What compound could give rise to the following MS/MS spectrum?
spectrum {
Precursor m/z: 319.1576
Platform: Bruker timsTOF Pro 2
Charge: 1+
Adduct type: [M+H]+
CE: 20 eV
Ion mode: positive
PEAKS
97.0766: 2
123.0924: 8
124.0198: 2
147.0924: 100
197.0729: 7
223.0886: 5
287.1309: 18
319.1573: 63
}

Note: [M+H]+ assumed; M = 319.1576 - 1.0073 = 318.1503 Da.
formula_candidates=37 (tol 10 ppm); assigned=C16H19FN4O2; error=+3.5 ppm; rdbe=9
Diagnostic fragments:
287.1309 C15H16FN4O+, loss of methanol (CH4O)
223.0886 C11H12FN2O2+, loss of C5H8N2
197.0729 C9H10FN2O2+, loss of C7H10N2
Correct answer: COC1CC(c2nc(C)c(C)[nH]2)N(C(=O)c2ccncc2F)C1 with formula C16H19FN4O2
